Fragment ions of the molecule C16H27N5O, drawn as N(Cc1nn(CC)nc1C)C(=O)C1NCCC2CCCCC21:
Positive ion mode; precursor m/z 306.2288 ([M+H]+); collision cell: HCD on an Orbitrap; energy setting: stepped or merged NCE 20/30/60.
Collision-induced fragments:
m/z: 56.0493 | height: 3; m/z: 67.0540 | height: 11; m/z: 109.1009 | height: 14; m/z: 124.0866 | height: 2; m/z: 138.1274 | height: 100; m/z: 306.2293 | height: 16
